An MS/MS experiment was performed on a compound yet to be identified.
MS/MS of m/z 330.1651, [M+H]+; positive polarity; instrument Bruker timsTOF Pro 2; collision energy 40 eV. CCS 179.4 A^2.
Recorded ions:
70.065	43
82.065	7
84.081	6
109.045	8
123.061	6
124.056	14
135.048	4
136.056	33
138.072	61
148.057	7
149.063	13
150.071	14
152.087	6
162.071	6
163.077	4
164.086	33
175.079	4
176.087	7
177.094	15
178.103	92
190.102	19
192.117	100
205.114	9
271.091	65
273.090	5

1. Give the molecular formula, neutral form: C15H24FN3O2S
2. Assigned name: {[1-(4-fluoro-2-methylphenyl)piperidin-3-yl]sulfamoyl}(propan-2-yl)amine
3. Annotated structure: Cc1cc(F)ccc1N1CCCC(NS(=O)(=O)NC(C)C)C1
